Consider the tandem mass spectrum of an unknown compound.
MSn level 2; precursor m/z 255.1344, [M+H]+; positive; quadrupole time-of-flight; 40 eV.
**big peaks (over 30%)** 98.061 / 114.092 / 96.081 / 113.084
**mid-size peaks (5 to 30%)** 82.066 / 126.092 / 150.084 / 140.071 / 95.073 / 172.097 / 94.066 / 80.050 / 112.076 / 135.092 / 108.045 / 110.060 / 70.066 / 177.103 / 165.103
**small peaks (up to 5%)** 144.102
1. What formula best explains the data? C12H18N2O4
2. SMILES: COCC1(C(=O)O)CCCN1Cc1cc(C)on1
